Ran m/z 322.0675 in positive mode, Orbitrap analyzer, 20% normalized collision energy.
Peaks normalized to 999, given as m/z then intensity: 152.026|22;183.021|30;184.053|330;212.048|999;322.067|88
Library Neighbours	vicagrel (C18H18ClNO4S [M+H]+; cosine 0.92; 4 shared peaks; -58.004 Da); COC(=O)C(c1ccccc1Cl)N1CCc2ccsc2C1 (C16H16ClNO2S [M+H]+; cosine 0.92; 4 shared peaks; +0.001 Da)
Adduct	[M+H]+
Candidate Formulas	C13H17ClFNO3S (+0.2 ppm), C10H15ClF3NO5 (+3.5 ppm), C16H16ClNO2S (+3.7 ppm); 38 CHNOPSFCl formulas within 5 ppm
Formula	C16H16ClNO2S
Smiles	COC(=O)C(c1ccccc1Cl)N1CCc2sccc2C1
Name	clopidogrel
